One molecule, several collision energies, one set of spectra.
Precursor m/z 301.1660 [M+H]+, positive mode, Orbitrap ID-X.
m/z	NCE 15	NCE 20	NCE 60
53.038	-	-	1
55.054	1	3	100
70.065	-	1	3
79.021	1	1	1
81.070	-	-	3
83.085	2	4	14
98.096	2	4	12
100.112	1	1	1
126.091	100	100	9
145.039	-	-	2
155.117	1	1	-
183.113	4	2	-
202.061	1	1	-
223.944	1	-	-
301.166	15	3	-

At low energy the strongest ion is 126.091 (C7H12NO+), but at high energy 55.054 (C4H7+) outgrows it.
Give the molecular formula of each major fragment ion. 126.091 C7H12NO+, 98.096 C6H12N+, 83.085 C6H11+, 55.054 C4H7+. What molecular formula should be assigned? C16H20N4O2. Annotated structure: O=C(NCc1nc(-c2ccccc2)no1)N1CCCCCC1.
